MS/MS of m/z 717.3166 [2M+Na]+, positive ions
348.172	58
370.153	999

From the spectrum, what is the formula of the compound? C21H21N3O2. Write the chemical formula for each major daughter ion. 370.153 C21H21N3NaO2+. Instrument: Bruker timsTOF Pro 2. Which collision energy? stepped 20/40/60 eV. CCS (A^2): 250.3.
